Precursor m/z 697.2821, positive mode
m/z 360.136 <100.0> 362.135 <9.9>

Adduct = [2M+Na]+
Formula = C16H23N3O3S
Fragments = 360.136 C16H23N3NaO3S+
Instrument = Bruker timsTOF Pro 2
Collision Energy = 40 eV
Ccs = 256.7
